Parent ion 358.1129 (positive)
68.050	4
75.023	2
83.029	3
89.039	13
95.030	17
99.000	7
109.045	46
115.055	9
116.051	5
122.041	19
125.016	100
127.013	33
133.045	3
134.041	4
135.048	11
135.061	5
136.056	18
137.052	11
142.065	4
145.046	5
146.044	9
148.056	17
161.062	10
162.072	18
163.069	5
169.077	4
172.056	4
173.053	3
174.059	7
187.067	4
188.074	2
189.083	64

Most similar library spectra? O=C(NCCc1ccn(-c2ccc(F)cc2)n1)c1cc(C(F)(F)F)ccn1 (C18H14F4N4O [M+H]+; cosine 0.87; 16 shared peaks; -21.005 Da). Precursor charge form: [M+H]+. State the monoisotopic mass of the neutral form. 357.1044. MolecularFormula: C19H17ClFN3O. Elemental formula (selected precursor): C19H18ClFN3O+. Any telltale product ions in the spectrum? 125.016 = chlorobenzyl; 109.045 = fluorobenzyl. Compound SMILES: O=C(Cc1ccc(Cl)cc1)NCCc1ccn(-c2ccc(F)cc2)n1. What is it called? 2-(4-chlorophenyl)-N-{2-[1-(4-fluorophenyl)-1H-pyrazol-3-yl]ethyl}acetamide. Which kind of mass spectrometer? Bruker timsTOF Pro 2. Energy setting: 60 eV. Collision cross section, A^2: 183.6.
